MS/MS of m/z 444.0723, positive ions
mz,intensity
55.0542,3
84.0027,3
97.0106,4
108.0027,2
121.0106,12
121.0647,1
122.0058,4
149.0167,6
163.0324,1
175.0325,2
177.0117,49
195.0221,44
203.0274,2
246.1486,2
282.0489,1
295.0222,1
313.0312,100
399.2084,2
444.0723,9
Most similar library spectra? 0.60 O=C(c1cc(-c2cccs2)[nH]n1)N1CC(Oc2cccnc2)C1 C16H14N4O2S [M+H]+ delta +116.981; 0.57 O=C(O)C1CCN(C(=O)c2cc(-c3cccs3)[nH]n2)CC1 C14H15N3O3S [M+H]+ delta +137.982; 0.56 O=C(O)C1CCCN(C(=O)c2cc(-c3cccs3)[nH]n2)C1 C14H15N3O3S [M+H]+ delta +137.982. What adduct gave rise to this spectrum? [M+H]+. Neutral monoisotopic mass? 443.0643. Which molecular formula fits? C17H21N3O5S3. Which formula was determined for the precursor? C17H22N3O5S3+. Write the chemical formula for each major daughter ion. 195.0221 C8H7N2O2S+; 177.0117 C8H5N2OS+; 149.0167 C7H5N2S+; 84.0027 C4H4S+. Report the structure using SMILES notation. CN(C(=O)c1cc(-c2cccs2)n(C2CCS(=O)(=O)C2)n1)C1CCS(=O)(=O)C1. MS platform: Orbitrap ID-X. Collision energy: merged NCE 20/30/60.
